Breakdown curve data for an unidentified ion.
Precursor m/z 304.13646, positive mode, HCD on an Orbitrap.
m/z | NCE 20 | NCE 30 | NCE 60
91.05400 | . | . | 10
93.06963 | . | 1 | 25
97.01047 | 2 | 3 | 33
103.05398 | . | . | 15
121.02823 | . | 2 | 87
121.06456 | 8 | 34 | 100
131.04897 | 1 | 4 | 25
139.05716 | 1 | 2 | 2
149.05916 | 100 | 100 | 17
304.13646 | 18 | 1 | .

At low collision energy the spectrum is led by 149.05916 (C9H9O2+); at high energy, 121.06456 (C8H9O+) takes over.
1. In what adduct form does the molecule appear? [M+H]+
2. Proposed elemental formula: C17H21NO2S
3. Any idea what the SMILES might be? O(CC)c1ccccc1C(=O)NCC(C)(C)c1ccsc1
